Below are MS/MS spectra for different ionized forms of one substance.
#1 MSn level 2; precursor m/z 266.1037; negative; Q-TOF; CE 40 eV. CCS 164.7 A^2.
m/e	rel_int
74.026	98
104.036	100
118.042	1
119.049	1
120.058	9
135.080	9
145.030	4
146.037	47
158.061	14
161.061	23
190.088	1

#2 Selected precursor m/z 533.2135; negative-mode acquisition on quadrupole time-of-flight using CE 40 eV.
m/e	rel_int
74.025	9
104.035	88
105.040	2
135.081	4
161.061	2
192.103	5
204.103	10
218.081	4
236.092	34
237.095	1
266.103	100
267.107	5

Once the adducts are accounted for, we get 267.1110 from 266.1037 as [M-H]-, 267.1104 from 533.2135 as [2M-H]-.
Give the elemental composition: C13H17NO5. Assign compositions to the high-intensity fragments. from the [2M-H]- precursor, 266.103 C13H16NO5-; 236.092 C12H14NO4-; 204.103 C12H14NO2-; 104.035 C3H6NO3-; 74.025 C2H4NO2-. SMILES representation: COc1cc(CC(=O)NC(CO)C(=O)O)ccc1C.
